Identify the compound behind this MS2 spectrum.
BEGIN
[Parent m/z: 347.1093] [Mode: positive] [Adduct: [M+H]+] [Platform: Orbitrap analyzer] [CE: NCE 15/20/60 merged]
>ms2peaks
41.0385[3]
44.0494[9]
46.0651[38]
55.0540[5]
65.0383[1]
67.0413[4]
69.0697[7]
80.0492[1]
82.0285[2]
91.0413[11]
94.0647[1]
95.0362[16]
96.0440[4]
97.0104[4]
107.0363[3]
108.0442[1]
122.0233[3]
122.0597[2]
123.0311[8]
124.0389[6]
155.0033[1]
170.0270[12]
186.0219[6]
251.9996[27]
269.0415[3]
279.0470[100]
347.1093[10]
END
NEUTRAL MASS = 346.1021
PRECURSOR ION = C14H23N2O4S2+
FRAGMENTS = 279.0470 C9H15N2O4S2+, 170.0270 C7H8NO2S+, 69.0697 C5H9+, 46.0651 C2H8N+, 44.0494 C2H6N+
FORMULA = C14H22N2O4S2
RDBE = 5
GROUPS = sulfone; aniline nitrogen; sulfonamide; benzene ring
SMILES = CN(C)S(=O)(=O)c1cc(S(C)(=O)=O)ccc1NCC1CCC1
